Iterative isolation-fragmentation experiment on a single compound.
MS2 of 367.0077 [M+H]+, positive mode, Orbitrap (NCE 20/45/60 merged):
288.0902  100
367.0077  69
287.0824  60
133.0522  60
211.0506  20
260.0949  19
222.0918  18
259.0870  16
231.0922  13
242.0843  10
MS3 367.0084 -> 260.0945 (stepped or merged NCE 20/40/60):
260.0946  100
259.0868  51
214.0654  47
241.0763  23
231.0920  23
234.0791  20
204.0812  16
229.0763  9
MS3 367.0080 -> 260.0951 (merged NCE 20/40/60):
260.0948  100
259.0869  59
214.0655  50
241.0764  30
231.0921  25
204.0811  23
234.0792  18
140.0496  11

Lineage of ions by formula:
C18H12BrN2O2+ -(CBrO)-> C17H12N2O+
C18H12BrN2O2+ -(CBrO)-> C17H12N2O+
{"formula": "C18H11BrN2O2", "class": "Pyridines and derivatives / Phenylpyridines", "name": "TCS PIM-1 1", "smiles": "N#Cc1c(-c2ccccc2)cc(-c2cc(Br)ccc2O)[nH]c1=O"}
